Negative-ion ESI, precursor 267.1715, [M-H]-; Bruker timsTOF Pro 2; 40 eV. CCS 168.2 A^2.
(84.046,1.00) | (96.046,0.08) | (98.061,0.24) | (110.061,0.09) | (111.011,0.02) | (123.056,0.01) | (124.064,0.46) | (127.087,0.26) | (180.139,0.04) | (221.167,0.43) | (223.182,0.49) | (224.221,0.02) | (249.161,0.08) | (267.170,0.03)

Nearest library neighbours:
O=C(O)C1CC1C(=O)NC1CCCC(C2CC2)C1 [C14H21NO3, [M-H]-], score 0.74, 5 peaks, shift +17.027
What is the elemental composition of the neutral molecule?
C14H24N2O3
Formula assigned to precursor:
C14H23N2O3-
Can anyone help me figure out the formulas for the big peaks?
223.182 C13H23N2O-, 221.167 C13H21N2O-, 127.087 C6H11N2O-, 124.064 C6H8N2O-, 84.046 C4H6NO-
RDBE:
4
Enter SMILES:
O=C(O)C1CC1C(=O)NCCNC1CCCCCC1
Chemical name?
rac-(1R,2R)-2-{[2-(cycloheptylamino)ethyl]carbamoyl}cyclopropane-1-carboxylic acid
